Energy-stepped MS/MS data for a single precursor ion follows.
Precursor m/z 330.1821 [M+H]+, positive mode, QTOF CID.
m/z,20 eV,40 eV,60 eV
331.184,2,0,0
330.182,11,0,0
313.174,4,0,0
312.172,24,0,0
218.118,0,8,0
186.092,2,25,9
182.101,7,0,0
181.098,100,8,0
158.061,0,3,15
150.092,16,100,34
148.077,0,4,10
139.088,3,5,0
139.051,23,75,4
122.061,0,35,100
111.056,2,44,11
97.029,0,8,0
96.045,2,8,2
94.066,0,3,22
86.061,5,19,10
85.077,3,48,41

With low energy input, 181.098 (C9H13N2O2+) is the prominent product ion; with high energy input, 122.061 (C7H8NO+) is.
FRAGMENTS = 312.172 C18H22N3O2+; 186.092 C12H12NO+; 181.098 C9H13N2O2+; 158.061 C10H8NO+; 150.092 C9H12NO+; 139.051 C6H7N2O2+; 122.061 C7H8NO+; 111.056 C5H7N2O+
FORMULA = C18H23N3O3
SMILES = CCCc1noc(CCCC(=O)N2CCCc3cccc(O)c32)n1
